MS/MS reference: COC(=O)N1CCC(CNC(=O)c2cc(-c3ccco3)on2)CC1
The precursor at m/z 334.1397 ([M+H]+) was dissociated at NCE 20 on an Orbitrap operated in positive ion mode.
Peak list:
163.0501:0.07 191.0448:0.18 258.1237:0.07 302.1142:1.00
